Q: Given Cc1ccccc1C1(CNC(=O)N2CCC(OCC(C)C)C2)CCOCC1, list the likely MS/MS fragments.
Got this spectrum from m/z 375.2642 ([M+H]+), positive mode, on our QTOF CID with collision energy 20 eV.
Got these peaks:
<peaks>
#1 70.0659	4%
#2 114.0556	2%
#3 143.0858	3%
#4 144.1387	95%
#5 170.1180	25%
#6 187.1445	10%
#7 232.1340	2%
#8 283.2020	3%
#9 375.2648	100%
</peaks>
CCS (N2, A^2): 195.4
